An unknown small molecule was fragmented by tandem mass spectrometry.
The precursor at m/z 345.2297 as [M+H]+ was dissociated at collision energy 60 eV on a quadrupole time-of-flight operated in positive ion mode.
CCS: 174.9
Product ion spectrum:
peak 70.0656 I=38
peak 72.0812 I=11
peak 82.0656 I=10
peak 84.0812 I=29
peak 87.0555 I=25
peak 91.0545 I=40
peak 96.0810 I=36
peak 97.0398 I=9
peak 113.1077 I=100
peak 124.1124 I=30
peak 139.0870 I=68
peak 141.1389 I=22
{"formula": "C19H28N4O2", "smiles": "O=C(Cc1ccccc1)NCCNC(=O)N1CCC(N2CCCC2)C1"}
